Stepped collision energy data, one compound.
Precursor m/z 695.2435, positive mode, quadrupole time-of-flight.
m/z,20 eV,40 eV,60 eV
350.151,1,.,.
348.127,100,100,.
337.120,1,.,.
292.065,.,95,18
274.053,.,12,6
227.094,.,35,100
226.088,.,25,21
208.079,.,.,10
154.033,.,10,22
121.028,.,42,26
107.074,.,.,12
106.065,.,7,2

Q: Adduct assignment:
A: [2M+H]+
Q: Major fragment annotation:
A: 348.127 C18H22NO4S+, 292.065 C14H14NO4S+, 274.053 C14H12NO3S+, 226.088 C14H12NO2+, 154.033 C7H8NOS+, 121.028 C7H5O2+, 107.074 C7H9N+
Q: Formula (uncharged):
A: C18H21NO4S
Q: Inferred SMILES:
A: CC(C)(C)S(=O)(=O)Cc1cccc(NC(=O)c2ccccc2O)c1
